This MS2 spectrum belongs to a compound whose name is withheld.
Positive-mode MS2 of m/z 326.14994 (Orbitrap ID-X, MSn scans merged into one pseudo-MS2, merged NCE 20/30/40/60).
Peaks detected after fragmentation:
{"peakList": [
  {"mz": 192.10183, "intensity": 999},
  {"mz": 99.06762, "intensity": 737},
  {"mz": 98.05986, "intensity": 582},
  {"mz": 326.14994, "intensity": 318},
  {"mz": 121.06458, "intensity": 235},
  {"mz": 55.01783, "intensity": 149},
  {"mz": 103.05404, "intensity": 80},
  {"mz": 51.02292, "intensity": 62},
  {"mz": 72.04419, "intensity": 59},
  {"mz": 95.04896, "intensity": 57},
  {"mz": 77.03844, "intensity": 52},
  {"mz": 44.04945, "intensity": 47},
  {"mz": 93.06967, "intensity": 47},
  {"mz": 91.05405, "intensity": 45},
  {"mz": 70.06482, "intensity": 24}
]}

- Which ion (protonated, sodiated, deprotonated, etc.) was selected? [M+H]+
- Formula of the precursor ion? C18H20N3O3+
- Peak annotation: 192.10183 C11H14NO2+; 121.06458 C8H9O+; 99.06762 C5H9NO+; 98.05986 C5H8NO+; 55.01783 C3H3O+
- Neutral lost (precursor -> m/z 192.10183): C7H6N2O
- Any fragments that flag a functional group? 77.03844 = phenyl
- What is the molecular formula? C18H19N3O3
- Sum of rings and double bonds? 11
- Structural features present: amide, benzene ring, furan, pyrazole
- What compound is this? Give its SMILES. CC(Oc1ccccc1)C(=O)NCCn1cc(-c2ccoc2)cn1
